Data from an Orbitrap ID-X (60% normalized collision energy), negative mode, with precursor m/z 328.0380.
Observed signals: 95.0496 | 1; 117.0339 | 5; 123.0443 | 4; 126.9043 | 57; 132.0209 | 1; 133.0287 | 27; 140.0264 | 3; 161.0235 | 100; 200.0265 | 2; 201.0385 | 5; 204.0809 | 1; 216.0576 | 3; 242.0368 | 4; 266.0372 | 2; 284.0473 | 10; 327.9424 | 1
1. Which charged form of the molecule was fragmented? [M-H]-
2. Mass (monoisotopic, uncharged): 329.0455
3. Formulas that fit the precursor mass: C17H12ClNO4 (-0.6 ppm), C9H14Cl2FN5O3 (-1.5 ppm), C12H21Cl2NOS2 (+3.4 ppm); 44 CHNOPSFCl formulas within 5 ppm
4. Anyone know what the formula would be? C17H12ClNO4
5. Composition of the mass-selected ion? C17H11ClNO4-
